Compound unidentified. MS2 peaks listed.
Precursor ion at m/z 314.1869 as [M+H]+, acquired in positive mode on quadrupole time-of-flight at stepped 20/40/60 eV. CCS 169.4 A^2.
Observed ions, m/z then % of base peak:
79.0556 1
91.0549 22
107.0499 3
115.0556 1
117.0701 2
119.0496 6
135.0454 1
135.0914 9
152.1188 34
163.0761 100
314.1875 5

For [M+H]+ the neutral molecule weighs 314.1869 - 1.0073 = 313.1796.
Formula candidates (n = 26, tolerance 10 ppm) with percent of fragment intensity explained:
C11H23N9S -0.3 ppm, 100%
C15H24FN3O3 -1.7 ppm, 100%
C18H23N3O2 +1.9 ppm, 100%
C13H24ClN7 +4.6 ppm, 99%
Explained-intensity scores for C18H23N3O2 and C11H23N9S are indistinguishable; the molecular formula is C18H23N3O2 (+1.9 ppm, RDBE 9).
Consistent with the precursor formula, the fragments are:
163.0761 C10H11O2+, loss of C8H13N3
152.1188 C8H14N3+, loss of C10H10O2
135.0914 C8H11N2+, loss of C10H13NO2
119.0496 C8H7O+, loss of C10H17N3O
91.0549 C7H7+, loss of C11H17N3O2; benzyl/tropylium
Name: [1-(2,3-dihydro-1,4-benzodioxin-6-yl)ethyl]({5H,6H,7H,8H-imidazo[1,2-a]pyridin-7-yl}methyl)amine; Formula: C18H23N3O2; SMILES: CC(NCC1CCn2ccnc2C1)c1ccc2c(c1)OCCO2
